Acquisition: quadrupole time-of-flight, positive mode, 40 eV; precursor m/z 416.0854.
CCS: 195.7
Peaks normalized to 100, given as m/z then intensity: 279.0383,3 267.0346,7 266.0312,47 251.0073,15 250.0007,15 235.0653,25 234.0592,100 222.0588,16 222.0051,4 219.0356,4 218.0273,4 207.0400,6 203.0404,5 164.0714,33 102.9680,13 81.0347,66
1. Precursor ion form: [M+H]+
2. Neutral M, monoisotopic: 415.0773
3. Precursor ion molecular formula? C18H18N5O3S2+
4. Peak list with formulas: 250.0007 C11H8NO2S2+; 234.0592 C12H12NO2S+; 222.0588 C11H12NO2S+; 218.0273 C11H8NO2S+; 81.0347 C5H5O+
5. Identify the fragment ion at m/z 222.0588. C11H12NO2S+
6. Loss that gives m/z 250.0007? C7H10N4O
7. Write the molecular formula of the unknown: C18H17N5O3S2
8. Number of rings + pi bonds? 13
9. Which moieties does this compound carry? methoxy; thioether; benzene ring; furan; thiazole
10. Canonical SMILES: c1(-c2nc(CSc3nnnn3Cc3ccco3)cs2)ccc(OC)c(OC)c1
